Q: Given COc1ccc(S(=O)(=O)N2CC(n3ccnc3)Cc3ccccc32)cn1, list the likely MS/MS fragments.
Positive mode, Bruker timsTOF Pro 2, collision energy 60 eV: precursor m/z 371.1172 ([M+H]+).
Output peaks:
{"ions": [[77.0396, 4], [93.0216, 6], [103.0550, 7], [108.0449, 4], [128.0501, 3], [130.0658, 100], [169.0767, 22]]}
Collision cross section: 181.4
